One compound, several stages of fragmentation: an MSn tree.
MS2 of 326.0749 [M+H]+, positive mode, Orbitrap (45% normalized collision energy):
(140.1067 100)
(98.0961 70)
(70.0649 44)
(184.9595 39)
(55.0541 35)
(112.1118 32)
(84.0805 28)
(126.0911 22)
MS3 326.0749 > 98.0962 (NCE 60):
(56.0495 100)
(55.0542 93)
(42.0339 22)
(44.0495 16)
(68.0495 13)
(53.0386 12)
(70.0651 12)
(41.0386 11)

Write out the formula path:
C15H21BrNO2+ -(C9H9BrO2)-> C6H12N+
Formula	C15H20BrNO2
Smiles	CC1CCCC(C)N1C(=O)COc1ccc(Br)cc1
